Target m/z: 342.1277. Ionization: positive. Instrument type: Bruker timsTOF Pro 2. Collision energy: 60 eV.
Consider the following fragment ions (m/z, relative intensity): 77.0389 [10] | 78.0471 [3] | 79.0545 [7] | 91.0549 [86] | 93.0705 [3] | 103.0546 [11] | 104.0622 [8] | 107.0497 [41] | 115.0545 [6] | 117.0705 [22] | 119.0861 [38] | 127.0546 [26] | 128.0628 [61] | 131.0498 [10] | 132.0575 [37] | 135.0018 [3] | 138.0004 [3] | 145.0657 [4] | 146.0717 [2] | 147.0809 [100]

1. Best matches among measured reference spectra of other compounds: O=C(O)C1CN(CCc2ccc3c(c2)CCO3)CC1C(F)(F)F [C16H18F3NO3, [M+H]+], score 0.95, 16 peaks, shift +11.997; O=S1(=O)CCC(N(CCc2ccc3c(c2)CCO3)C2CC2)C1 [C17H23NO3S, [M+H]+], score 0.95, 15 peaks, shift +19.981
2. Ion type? [M+H]+
3. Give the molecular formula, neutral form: C18H19N3O2S
4. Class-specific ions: 107.0497 = hydroxybenzyl, 91.0549 = benzyl/tropylium, 77.0389 = phenyl
5. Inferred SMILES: CN(CCc1ccc2c(c1)CCO2)Cc1nc2ccsc2c(=O)[nH]1
